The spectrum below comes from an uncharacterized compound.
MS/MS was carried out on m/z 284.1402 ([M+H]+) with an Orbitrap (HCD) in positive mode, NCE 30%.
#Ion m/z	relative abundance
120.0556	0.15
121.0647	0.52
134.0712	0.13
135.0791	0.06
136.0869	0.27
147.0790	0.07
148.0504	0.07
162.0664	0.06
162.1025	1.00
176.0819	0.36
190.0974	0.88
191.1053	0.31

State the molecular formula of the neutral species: C16H17N3O2
Which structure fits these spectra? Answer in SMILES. CC(Oc1ccccc1)C(=O)Nc1nccnc1C1CC1
